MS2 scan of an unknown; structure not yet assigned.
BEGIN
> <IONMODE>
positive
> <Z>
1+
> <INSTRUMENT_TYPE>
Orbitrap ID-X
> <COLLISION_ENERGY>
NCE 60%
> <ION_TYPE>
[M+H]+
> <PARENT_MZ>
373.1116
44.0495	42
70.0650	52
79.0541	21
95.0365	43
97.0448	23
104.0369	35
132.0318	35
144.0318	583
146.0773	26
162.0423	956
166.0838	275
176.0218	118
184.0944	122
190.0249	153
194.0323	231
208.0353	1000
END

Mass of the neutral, [M+H]+ basis: 373.1116 - 1.0073 = 372.1043 Da
formula_candidates=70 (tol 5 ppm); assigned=C15H15F3N4O4; error=-0.6 ppm; rdbe=9
Fragment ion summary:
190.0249 C8H4N3O3+, loss of C7H12F3NO
184.0944 C7H13F3NO+, loss of C8H3N3O3
166.0838 C7H11F3N+, loss of C8H5N3O4
144.0318 C8H4N2O+, loss of C7H12F3N2O3
70.0650 C4H8N+, loss of C11H8F3N3O4
Substructure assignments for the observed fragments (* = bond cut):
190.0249 *C(=O)c1n[nH]c2ccc([N+](=O)[O-])cc12
184.0944 *N1CCC(C(F)(F)F)C(CO)C1
166.0838 *CC1CN(*)CCC1C(F)(F)F
144.0318 *C(=O)c1n[nH]c2ccc(*)cc12
The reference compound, O=C(c1n[nH]c2ccc([N+](=O)[O-])cc12)N1CCC(C(F)(F)F)C(CO)C1, has the formula C15H15F3N4O4.
